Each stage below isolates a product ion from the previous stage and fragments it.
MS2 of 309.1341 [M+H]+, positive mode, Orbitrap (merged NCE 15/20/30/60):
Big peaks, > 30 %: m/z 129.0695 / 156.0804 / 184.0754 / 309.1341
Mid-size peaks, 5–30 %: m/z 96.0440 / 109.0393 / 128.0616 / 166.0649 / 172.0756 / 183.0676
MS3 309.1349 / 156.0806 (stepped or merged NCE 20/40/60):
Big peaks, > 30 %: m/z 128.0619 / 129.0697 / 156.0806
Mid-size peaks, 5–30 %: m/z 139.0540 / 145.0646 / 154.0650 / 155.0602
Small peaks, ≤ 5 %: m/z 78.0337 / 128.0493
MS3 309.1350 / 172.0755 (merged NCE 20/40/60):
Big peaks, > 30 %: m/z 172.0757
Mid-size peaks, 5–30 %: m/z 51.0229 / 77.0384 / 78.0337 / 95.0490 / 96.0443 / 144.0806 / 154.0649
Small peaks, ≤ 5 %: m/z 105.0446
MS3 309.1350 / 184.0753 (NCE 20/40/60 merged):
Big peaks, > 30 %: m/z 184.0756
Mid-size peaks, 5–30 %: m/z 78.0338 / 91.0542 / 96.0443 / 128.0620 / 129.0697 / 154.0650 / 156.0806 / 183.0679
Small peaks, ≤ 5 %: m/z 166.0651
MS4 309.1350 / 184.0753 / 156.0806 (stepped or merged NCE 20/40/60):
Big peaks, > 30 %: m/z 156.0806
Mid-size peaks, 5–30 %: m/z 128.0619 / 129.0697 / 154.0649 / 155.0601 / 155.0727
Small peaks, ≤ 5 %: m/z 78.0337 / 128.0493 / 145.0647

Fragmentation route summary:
C17H17N4O2+, minus C6H7N3O2 gives C11H10N+
C17H17N4O2+, minus C6H7N3O gives C11H10NO+
C17H17N4O2+, minus C5H7N3O gives C12H10NO+, minus CO gives C11H10N+
Formula: C17H16N4O2
Name: 1-METHYL-N-[(2-PHENOXYPYRIDIN-3-YL)METHYL]-1H-PYRAZOLE-5-CARBOXAMIDE
Smiles: Cn1nccc1C(=O)NCc1cccnc1Oc1ccccc1
